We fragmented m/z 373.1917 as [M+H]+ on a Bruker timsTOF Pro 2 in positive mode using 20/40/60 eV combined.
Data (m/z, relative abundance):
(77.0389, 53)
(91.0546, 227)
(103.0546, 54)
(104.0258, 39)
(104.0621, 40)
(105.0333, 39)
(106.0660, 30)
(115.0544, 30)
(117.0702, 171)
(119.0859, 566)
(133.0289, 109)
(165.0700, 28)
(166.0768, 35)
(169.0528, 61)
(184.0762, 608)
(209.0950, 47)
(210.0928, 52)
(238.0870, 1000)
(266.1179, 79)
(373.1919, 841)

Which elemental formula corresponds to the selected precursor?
C24H25N2O2+
Can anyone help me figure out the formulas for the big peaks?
238.0870 C15H12NO2+, 119.0859 C9H11+, 91.0546 C7H7+
List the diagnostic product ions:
91.0546 = benzyl/tropylium; 77.0389 = phenyl
State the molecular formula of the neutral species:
C24H24N2O2
RDB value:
14
functional_groups:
amide, benzene ring
Top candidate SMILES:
Cc1ccccc1CCNC(=O)c1cccc(C(=O)N(C)c2ccccc2)c1
Which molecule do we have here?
N1-methyl-N3-[2-(2-methylphenyl)ethyl]-N1-phenylbenzene-1,3-dicarboxamide
